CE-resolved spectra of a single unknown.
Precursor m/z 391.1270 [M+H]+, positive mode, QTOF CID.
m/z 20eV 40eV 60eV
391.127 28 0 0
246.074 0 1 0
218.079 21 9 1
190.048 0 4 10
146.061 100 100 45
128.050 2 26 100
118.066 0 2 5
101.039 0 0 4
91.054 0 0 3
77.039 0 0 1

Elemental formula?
C20H17F3N2O3
SMILES:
O=C1CC(C(=O)N2CCCc3cc(OC(F)(F)F)ccc32)c2ccccc2N1
